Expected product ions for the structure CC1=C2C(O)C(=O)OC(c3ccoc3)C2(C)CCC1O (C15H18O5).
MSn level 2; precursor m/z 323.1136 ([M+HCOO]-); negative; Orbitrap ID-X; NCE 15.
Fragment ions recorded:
44.9978|100 (CHO2-) / 259.0959|26 (C15H15O4-) / 277.1068|23 (C15H17O5-) / 323.1114|13
